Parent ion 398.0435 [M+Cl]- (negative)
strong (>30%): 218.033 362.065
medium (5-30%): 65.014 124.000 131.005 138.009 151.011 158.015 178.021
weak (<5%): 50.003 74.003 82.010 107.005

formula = C16H9F4N5O
smiles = N#Cc1ccc(NC(=O)c2cc3nc(C(F)F)cc(C(F)F)n3n2)cc1
instrument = Orbitrap ID-X, MSn scans merged into one pseudo-MS2
collision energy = NCE 15/20/40/60 merged
